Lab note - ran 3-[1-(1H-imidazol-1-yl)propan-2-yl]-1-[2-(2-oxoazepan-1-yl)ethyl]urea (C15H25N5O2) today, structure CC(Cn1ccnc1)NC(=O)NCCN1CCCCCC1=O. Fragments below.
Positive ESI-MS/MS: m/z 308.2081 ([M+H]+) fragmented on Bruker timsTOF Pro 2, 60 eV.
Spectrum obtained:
Dominant (> 30 %) | 140.1075 [C8H14NO+]
Intermediate (5–30 %) | 69.0698 [C5H9+], 98.0605 [C5H8NO+], 112.1121 [C7H14N+]
Minor (≤ 5 %) | 85.0522, 96.0804 [C6H10N+]
Ion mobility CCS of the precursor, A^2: 169.8
